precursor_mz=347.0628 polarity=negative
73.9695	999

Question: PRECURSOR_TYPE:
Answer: [M-H]-
Question: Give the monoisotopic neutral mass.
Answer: 348.0699
Question: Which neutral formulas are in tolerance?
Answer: C17H17ClN2O2S (+0.4 ppm), C16H6F2N8 (+5.0 ppm), C11H22Cl2N2O4S (+6.7 ppm), C14H12F4N2O4 (-9.3 ppm); 115 CHNOPSFCl formulas within 10 ppm
Question: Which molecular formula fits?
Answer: C17H17ClN2O2S
Question: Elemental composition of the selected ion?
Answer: C17H16ClN2O2S-
Question: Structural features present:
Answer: amide; benzene ring; pyrrolidine; aryl chloride
Question: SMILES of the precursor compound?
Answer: O=C(c1snc(O)c1Cl)N1CC(c2ccccc2)C2(CCC2)C1
Question: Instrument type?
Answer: Bruker timsTOF Pro 2
Question: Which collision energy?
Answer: 60 eV
Question: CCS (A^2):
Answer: 195.2
